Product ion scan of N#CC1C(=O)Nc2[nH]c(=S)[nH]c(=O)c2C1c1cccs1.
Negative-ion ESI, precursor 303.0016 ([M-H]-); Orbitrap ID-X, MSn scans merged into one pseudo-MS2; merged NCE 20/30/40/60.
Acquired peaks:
41.9981[29] CNO-
57.9752[999]
65.9980[47] C3NO-
167.9863[68] C5H2N3O2S-
235.9943[280] C9H6N3OS2-
242.0017[44]
275.9892[73] C11H6N3O2S2-
303.0002[578] C12H7N4O2S2-
